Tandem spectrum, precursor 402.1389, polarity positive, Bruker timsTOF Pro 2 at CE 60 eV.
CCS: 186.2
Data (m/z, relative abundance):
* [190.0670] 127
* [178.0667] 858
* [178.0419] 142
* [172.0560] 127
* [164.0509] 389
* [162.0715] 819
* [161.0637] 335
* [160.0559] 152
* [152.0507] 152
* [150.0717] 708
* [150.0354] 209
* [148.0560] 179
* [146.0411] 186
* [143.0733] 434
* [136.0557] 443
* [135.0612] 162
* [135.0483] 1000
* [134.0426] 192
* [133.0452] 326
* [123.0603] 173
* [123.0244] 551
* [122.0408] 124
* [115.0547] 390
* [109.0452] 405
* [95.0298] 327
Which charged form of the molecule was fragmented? [M+H]+. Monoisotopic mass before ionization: 401.1306. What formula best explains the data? C21H21ClFN3O2. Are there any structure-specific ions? 109.0452 = fluorobenzyl. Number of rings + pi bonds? 12. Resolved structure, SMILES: O=C(NCCc1c[nH]c2cc(Cl)ccc12)c1cc(F)ccc1N1CCOCC1.
